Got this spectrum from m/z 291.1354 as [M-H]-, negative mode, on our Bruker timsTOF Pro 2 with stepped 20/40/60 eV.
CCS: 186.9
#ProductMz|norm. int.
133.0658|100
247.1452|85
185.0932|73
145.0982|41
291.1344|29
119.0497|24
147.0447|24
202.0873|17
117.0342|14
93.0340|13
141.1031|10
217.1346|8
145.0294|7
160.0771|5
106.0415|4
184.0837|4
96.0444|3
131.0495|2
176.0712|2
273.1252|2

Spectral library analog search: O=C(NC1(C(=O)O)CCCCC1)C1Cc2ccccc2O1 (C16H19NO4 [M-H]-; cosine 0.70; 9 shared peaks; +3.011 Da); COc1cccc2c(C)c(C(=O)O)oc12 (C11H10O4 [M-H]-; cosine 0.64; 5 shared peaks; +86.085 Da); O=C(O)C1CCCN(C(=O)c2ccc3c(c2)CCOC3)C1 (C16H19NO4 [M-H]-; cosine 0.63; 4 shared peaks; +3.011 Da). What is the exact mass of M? 292.1423. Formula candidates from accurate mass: C15H20N2O4 (+1.3 ppm), C18H19F3 (-4.1 ppm), C13H25O5P (-4.4 ppm); 23 CHNOPSFCl formulas within 10 ppm. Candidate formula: C15H20N2O4. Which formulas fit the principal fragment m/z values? 247.1452 C14H19N2O2-; 185.0932 C8H13N2O3-; 133.0658 C9H9O-. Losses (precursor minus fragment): CO2 (carbon dioxide) to 247.1452. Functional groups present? carboxylic acid, amide, tertiary amine, benzene ring. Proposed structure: CN(C)CCN(CC(=O)O)C(=O)C1Cc2ccccc2O1.
